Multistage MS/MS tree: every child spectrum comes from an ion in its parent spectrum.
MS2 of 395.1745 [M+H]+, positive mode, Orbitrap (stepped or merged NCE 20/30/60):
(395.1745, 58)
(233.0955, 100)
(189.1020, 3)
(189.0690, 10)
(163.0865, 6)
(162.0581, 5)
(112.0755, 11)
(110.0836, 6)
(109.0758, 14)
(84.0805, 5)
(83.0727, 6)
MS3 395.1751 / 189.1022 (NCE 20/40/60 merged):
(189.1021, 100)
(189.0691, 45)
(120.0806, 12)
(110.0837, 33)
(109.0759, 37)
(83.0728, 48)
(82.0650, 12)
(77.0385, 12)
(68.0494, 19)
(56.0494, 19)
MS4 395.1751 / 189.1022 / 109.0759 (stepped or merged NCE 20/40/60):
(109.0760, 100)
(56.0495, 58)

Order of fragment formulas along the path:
C18H27N4O4S+, minus C7H14N2O3S gives C11H13N2O+, minus C5H4O gives C6H9N2+
Q: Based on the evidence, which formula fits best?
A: C18H26N4O4S
Q: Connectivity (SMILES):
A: Cc1nn(CCNC(=O)C2CCN(S(C)(=O)=O)CC2)c(C)c1-c1ccco1
